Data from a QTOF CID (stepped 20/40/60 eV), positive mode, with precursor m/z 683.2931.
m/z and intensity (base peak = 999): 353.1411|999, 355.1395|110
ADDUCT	[2M+Na]+
FORMULA	C17H22N4OS
FRAGMENTS	353.1411 C17H22N4NaOS+
